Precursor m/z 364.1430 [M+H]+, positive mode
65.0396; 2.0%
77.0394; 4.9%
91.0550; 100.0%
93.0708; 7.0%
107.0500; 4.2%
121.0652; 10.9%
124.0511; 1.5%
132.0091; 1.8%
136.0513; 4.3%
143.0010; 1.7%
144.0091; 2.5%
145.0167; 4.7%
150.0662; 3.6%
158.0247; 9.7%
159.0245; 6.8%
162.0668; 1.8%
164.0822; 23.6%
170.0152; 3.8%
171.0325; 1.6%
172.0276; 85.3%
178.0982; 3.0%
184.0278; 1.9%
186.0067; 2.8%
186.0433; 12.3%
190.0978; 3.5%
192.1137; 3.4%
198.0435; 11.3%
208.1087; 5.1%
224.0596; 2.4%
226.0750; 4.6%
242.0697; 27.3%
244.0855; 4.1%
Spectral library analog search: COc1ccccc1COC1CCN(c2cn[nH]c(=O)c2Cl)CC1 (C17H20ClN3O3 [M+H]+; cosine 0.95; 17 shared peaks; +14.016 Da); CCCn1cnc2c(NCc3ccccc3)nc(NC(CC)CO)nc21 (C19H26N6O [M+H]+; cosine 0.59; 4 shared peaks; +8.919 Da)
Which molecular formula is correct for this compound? C18H22ClN3O3
Can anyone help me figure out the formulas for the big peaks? 242.0697 C10H13ClN3O2+, 172.0276 C6H7ClN3O+, 91.0550 C7H7+
Which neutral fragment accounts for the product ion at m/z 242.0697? C8H10O
Which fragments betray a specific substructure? 91.0550 = benzyl/tropylium, 77.0394 = phenyl
What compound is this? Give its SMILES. COc1ccccc1COC1CCN(c2cnn(C)c(=O)c2Cl)CC1
Title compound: 4-chloro-5-{4-[(2-methoxyphenyl)methoxy]piperidin-1-yl}-2-methyl-2,3-dihydropyridazin-3-one
Instrument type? Bruker timsTOF Pro 2
CE: 60 eV
CCS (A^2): 176.8
